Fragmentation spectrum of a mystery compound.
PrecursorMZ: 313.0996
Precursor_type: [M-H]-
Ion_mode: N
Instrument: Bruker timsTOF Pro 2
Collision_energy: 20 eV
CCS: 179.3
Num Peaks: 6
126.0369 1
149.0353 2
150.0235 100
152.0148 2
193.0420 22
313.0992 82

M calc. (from [M-H]-): 313.0996 + 1.0073 = 314.1069 Da
Elemental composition C17H15FN2O3 (+0.7 ppm, RDBE 11), picked from 54 formulas within 10 ppm.
Here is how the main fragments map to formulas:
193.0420 C9H6FN2O2-, loss of C8H8O
150.0235 C7H3FN2O-, loss of C10H11O2
Structural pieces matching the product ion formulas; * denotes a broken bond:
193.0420 *Cc1nc(-c2ccc(O)cc2F)no1
Record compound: 3-fluoro-4-[5-(2-hydroxy-3-phenylpropyl)-1,2,4-oxadiazol-3-yl]phenol [C17H15FN2O3] Oc1ccc(-c2noc(CC(O)Cc3ccccc3)n2)c(F)c1
Stereochemistry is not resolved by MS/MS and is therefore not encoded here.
